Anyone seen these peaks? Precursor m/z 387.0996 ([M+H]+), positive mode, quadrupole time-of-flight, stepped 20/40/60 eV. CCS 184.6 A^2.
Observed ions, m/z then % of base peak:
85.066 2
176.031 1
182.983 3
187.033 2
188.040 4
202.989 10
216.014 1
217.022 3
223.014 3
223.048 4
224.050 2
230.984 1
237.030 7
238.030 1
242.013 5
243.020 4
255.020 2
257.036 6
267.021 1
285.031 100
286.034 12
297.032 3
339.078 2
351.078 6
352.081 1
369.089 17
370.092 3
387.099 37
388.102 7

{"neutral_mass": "386.0912", "precursor_ion": "C17H18F3N2O3S+", "fragments": "369.089 C17H16F3N2O2S+, 351.078 C17H14F3N2OS+, 285.031 C12H8F3N2OS+, 202.989 C7H2F3N2S+, 188.040 C10H8N2S+", "formula": "C17H17F3N2O3S", "groups": "alcohol, nitrile, thioether, pyridine, furan, trifluoromethyl", "smiles": "Cc1ccc(-c2cc(C(F)(F)F)c(C#N)c(SCC(C)(CO)CO)n2)o1"}
